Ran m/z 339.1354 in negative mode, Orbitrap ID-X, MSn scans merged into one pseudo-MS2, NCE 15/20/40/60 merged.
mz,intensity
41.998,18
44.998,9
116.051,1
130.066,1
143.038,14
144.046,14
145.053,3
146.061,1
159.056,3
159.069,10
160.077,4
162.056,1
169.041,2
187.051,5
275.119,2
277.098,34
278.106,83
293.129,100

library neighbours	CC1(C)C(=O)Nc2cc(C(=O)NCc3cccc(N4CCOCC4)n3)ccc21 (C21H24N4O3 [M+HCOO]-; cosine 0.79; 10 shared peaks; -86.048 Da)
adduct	[M+HCOO]-
neutral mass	294.1368
formula	C18H18N2O2
fragments	293.129 C18H17N2O2-, 278.106 C17H14N2O2-, 277.098 C17H13N2O2-, 187.051 C10H7N2O2-, 159.069 C10H9NO-, 144.046 C9H6NO-, 143.038 C9H5NO-, 41.998 CNO-
smiles	CC1(C)C(=O)Nc2cc(C(=O)NCc3ccccc3)ccc21
